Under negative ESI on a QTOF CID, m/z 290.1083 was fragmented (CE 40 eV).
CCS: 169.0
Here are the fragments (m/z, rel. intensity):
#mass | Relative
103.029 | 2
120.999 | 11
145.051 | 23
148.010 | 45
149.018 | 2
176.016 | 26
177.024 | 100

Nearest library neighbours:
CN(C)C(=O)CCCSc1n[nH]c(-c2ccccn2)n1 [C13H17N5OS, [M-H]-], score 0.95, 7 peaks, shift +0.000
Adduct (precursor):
[M-H]-
Which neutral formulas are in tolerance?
C14H23Cl2NO (-0.3 ppm), C13H17N5OS (+0.7 ppm), C10H18FN5O2S (-3.3 ppm), C12H21NO5S (+5.3 ppm); 26 CHNOPSFCl formulas within 10 ppm
Best-fit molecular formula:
C13H17N5OS
Which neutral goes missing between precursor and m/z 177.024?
C6H11NO
Compute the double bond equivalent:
8
Structure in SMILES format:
CN(C)C(=O)CCCSc1n[nH]c(-c2cccnc2)n1
Compound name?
N,N-dimethyl-4-{[5-(pyridin-3-yl)-1H-1,2,4-triazol-3-yl]sulfanyl}butanamide
